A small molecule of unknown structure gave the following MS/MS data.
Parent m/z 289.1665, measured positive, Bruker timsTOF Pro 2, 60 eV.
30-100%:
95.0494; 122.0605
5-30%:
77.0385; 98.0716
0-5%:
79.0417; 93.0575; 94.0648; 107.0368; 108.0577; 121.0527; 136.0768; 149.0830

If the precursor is [M+H]+, then M = 289.1665 - 1.0073 = 288.1592 Da.
Elemental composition C15H20N4O2 (+2.1 ppm, RDBE 8), picked from 15 formulas within 10 ppm.
Candidate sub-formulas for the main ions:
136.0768 C8H10NO+, loss of C7H11N3O
122.0605 C7H8NO+, loss of C8H13N3O
98.0716 C4H8N3+, loss of C11H13NO2
95.0494 C6H7O+, loss of C9H14N4O
79.0417 C5H5N+, loss of C10H16N3O2
77.0385 C6H5+, loss of C9H16N4O2; phenyl
The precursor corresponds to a C15H20N4O2 species with structure COc1ccc(NC(=O)C(C)Cn2nc(C)nc2C)cc1.
